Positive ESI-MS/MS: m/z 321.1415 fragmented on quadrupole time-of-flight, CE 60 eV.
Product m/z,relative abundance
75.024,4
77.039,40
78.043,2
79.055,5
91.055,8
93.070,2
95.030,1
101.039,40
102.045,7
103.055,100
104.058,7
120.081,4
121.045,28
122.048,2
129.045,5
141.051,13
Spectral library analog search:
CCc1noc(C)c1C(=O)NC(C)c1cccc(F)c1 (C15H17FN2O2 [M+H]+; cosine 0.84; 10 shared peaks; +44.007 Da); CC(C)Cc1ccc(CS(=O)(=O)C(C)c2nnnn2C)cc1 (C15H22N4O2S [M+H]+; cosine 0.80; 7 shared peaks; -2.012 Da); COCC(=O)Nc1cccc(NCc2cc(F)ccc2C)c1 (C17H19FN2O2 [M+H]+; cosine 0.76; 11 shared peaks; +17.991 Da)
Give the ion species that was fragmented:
[M+H]+
Neutral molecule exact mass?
320.1336
Possible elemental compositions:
C17H18F2N2O2 (+1.8 ppm), C9H17FN8O4 (-4.5 ppm), C11H20F4N2O4 (-5.3 ppm), C12H18F6N2O (+5.9 ppm); 44 CHNOPSFCl formulas within 10 ppm
What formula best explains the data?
C17H18F2N2O2
Major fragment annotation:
141.051 C8H7F2+, 129.045 C8H5N2+, 121.045 C8H6F+, 103.055 C8H7+
What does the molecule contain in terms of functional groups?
alcohol; urea; benzene ring; aryl fluoride
What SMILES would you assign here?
C(O)C(NC(=O)NCCc1cc(F)ccc1F)c1ccccc1
